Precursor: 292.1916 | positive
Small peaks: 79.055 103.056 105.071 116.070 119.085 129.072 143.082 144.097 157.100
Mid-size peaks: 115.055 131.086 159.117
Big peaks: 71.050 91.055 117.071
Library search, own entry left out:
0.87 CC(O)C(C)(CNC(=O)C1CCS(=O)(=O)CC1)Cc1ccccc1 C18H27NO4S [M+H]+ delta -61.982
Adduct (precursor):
[M+H]+
Formulas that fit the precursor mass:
C17H25NO3 (+3.0 ppm), C15H22FN5 (-5.5 ppm), C11H26N5O2P (+6.6 ppm), C12H23F2N5O (-9.4 ppm); 10 CHNOPSFCl formulas within 10 ppm
Write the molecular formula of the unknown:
C17H25NO3
Do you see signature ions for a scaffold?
91.055 = benzyl/tropylium
Write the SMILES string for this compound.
CC(O)C(C)(CNC(=O)C1CCCO1)Cc1ccccc1
Instrument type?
Bruker timsTOF Pro 2
CE:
40 eV
